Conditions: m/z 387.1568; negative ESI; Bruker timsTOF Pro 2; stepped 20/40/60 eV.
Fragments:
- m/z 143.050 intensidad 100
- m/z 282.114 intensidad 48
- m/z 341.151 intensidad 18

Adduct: [M+HCOO]-
Candidate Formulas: C12H19F5N6 (-1.6 ppm), C19H22N2O4 (+1.9 ppm), C15H29F2O2PS (-2.3 ppm); 56 CHNOPSFCl formulas within 10 ppm
Formula: C19H22N2O4
Precursor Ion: C20H23N2O6-
Fragments: 341.151 C19H21N2O4-, 282.114 C17H16NO3-, 143.050 C10H7O-
Smiles: NC(=O)CC1(O)CCCN(C(=O)COc2cccc3ccccc23)C1
